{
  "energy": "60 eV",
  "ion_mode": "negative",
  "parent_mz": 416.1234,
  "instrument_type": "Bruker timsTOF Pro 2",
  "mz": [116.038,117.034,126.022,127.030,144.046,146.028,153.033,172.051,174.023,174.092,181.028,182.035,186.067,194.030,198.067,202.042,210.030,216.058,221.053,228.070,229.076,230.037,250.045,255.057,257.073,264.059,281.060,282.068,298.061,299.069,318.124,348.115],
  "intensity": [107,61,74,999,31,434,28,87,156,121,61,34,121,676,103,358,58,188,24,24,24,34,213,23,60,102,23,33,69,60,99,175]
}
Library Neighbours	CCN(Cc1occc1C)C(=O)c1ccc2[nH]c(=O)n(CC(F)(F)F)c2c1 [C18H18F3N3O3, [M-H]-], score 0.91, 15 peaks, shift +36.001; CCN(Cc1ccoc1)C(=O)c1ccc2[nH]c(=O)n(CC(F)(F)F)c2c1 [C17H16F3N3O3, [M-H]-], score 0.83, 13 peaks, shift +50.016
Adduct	[M-H]-
Neutral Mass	417.1300
Formula	C21H18F3N3O3
Fragments	348.115 C20H15FN3O2-, 194.030 C9H4F2N2O-, 186.067 C10H8N3O-, 174.023 C9H3FN2O-, 127.030 C8H3N2-
Smiles	CCN(Cc1cc2ccccc2o1)C(=O)c1ccc2[nH]c(=O)n(CC(F)(F)F)c2c1
